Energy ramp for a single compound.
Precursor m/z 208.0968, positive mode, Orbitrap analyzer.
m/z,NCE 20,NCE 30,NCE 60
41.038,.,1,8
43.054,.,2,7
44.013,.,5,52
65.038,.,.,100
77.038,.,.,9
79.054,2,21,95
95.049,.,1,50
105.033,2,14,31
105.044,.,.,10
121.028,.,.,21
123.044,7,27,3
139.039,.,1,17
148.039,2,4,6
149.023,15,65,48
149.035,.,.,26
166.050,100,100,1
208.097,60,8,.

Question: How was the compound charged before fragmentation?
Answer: [M+H]+
Question: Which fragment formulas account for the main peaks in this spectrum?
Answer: 166.050 C8H8NO3+; 149.023 C8H5O3+; 123.044 C7H7O2+; 121.028 C7H5O2+; 105.033 C7H5O+; 95.049 C6H7O+; 79.054 C6H7+; 44.013 CH2NO+
Question: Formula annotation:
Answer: C11H13NO3
Question: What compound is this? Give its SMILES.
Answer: CC(C)NC(=O)c1ccc(C(=O)O)cc1
Question: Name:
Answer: N-Isopropylterephthalamic acid
